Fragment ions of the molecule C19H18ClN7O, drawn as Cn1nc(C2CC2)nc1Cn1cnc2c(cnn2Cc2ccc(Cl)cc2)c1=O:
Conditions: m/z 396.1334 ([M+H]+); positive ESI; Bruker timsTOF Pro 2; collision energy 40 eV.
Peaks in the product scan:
136.0877,1.00 95.0610,0.17 96.0688,0.15 68.0505,0.04 94.0658,0.04 109.0767,0.03 396.1353,0.03 121.0643,0.03 125.0160,0.03
CCS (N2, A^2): 201.4
